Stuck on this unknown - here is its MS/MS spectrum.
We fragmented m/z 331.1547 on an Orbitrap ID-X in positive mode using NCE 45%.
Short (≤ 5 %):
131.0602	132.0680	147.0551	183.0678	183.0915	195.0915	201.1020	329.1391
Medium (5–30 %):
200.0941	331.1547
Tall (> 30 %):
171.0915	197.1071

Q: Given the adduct [M+H]+, what is the neutral mass? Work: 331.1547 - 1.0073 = 330.1474 Da.
Candidates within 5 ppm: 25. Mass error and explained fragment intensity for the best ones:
C10H16F2N10O -0.7 ppm, 100%
C20H18N4O -1.9 ppm, 100%
C15H18F4N4 +2.0 ppm, 29%
C13H15FN10 +2.7 ppm, 86%
C12H20ClFN8 -2.8 ppm, 70%
Coverage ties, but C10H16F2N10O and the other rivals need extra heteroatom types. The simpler C20H18N4O is right (-1.9 ppm; RDBE 14).
Consistent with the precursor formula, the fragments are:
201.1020 C12H13N2O+, loss of C8H6N2
200.0941 C12H12N2O+, loss of C8H7N2
197.1071 C13H13N2+, loss of C7H6N2O
195.0915 C13H11N2+, loss of C7H8N2O
183.0915 C12H11N2+, loss of C8H8N2O
183.0678 C12H9NO+, loss of C8H10N3
171.0915 C11H11N2+, loss of C9H8N2O
147.0551 C8H7N2O+, loss of C12H12N2
132.0680 C8H8N2+, loss of C12H11N2O
Candidate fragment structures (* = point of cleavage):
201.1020 *C1CCN(c2nccc3occc23)CC1
200.0941 *C1CCN(c2nccc3occc23)CC1
197.1071 *CCC(CC*)c1ccc2cccnc2n1
195.0915 *CCC(CC*)c1ccc2cccnc2n1
Formula C20H18N4O - structure C1CN(c2nccc3occc23)CCC1c1ccc2cccnc2n1.
